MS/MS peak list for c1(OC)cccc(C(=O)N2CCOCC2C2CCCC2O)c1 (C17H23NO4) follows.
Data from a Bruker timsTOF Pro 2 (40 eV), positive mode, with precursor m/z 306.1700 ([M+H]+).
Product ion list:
77.039 : 15% = C6H5+, 86.060 : 5% = C4H8NO+, 92.026 : 5% = C6H4O+
107.050 : 38% = C7H7O+, 135.045 : 100% = C8H7O2+, 178.087 : 9% = C10H12NO2+
